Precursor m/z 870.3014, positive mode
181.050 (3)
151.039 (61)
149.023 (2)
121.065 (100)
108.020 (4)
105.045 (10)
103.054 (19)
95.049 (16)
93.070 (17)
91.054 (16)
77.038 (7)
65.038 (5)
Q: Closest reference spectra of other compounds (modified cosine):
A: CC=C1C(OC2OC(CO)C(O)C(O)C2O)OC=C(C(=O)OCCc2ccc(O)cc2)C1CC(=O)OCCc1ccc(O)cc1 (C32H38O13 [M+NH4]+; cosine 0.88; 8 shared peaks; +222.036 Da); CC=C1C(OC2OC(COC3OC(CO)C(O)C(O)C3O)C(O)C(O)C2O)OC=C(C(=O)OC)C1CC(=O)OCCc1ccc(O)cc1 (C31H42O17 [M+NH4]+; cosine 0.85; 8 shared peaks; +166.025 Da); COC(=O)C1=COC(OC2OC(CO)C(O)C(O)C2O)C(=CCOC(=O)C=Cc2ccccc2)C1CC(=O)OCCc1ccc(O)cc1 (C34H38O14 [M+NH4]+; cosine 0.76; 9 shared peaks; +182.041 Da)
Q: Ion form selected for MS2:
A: [M+NH4]+
Q: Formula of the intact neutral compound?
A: C39H48O21
Q: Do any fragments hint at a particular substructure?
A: 91.054 = benzyl/tropylium; 77.038 = phenyl
Q: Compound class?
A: Tannins / Hydrolyzable tannins
Q: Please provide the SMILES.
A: COC(=O)C1=COC(OC2OC(CO)C(O)C(O)C2O)C(=CCOC(=O)c2ccc(OC3OC(CO)C(O)C(O)C3O)c(OC)c2)C1CC(=O)OCCc1ccc(O)cc1
Q: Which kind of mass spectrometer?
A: Orbitrap ID-X
Q: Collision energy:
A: 60% (normalized)
